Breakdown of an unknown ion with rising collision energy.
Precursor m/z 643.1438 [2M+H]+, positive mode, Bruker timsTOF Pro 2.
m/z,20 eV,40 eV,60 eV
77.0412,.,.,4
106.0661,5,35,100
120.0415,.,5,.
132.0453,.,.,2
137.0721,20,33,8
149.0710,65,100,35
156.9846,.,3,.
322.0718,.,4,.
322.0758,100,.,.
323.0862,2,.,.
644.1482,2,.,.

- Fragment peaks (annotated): 149.0710 C8H9N2O+
- Which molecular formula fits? C15H13ClFN3O2
- Propose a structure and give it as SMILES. O=C(N)Nc1ccc(CNC(=O)c2ccc(F)cc2Cl)cc1
